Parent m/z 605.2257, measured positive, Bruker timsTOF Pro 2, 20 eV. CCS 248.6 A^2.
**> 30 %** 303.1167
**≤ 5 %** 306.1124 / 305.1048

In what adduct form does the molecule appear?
[2M+H]+
Give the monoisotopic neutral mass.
302.1089
Neutral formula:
C16H18N2O2S
